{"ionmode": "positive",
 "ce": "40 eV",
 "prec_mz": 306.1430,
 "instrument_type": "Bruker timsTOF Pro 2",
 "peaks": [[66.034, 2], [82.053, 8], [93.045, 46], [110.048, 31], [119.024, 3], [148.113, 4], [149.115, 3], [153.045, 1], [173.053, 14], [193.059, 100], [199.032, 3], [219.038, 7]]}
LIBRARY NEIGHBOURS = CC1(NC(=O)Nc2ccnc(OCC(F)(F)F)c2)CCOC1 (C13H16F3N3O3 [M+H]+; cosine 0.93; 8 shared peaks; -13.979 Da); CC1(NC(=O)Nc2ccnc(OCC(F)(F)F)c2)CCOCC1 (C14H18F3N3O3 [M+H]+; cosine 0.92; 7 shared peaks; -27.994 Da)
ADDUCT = [M+H]+
FORMULA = C13H18F3N3O2
FRAGMENTS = 193.059 C7H8F3N2O+; 110.048 C5H6N2O+; 93.045 C5H5N2+
SMILES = CCC(CC)NC(=O)Nc1ccnc(OCC(F)(F)F)c1
